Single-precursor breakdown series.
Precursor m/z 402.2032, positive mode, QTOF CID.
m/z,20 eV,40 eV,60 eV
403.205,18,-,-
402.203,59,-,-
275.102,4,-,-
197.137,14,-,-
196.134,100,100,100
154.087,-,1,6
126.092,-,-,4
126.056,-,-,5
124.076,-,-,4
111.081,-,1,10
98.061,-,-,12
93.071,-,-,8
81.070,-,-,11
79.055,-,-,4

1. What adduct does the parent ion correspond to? [M+H]+
2. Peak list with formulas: 196.134 C11H18NO2+; 98.061 C5H8NO+; 81.070 C6H9+
3. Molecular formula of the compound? C21H27N3O5
4. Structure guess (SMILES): COc1cc2ncn(CCCC(=O)N3CCC4(CCOC4)C3)c(=O)c2cc1OC
